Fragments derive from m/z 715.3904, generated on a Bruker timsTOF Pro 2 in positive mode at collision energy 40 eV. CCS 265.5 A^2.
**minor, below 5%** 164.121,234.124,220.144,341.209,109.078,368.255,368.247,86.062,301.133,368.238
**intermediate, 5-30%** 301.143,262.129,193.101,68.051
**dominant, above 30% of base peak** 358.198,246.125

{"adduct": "[2M+H]+", "formula": "C17H23N7O2", "fragments": "358.198 C17H24N7O2+, 262.129 C12H16N5O2+, 246.125 C13H16N3O2+, 234.124 C12H16N3O2+, 220.144 C12H18N3O+, 68.051 C4H6N+", "rdbe": "10", "smiles": "Cc1c(C2C(C(=O)NCc3cnnn3C)CC(=O)N2C2CC2)cnn1C"}
